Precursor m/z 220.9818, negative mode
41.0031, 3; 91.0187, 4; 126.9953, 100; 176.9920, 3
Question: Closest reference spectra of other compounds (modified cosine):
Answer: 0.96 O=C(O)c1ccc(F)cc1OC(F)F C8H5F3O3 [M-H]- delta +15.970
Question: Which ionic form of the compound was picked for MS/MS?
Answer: [M-H]-
Question: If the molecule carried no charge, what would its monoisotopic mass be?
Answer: 221.9895
Question: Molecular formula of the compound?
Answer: C8H5ClF2O3
Question: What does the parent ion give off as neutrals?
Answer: CO2 (carbon dioxide) to 176.9920
Question: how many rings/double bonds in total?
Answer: 5
Question: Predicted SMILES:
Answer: O=C(O)c1cc(Cl)ccc1OC(F)F
Question: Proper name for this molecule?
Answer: 5-chloro-2-(difluoromethoxy)benzoic acid
Question: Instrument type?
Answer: Orbitrap ID-X, MSn scans merged into one pseudo-MS2
Question: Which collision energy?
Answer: merged NCE 15/20/40/60
